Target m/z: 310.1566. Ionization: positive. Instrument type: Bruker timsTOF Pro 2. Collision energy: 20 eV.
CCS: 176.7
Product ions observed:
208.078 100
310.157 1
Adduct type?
[M+H]+
Formula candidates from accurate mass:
C15H20FN3O3 (+1.5 ppm), C12H21F2N3O4 (-2.2 ppm), C8H23N9S2 (-8.0 ppm); 26 CHNOPSFCl formulas within 10 ppm
Give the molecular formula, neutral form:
C15H20FN3O3
Looking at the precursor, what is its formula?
C15H21FN3O3+
Q: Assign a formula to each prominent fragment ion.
208.078 C11H11FNO2+
Seeing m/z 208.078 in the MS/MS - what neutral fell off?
C4H10N2O
Canonical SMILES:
CC(=O)NCCNC(=O)c1ccc(N2CCOCC2)c(F)c1
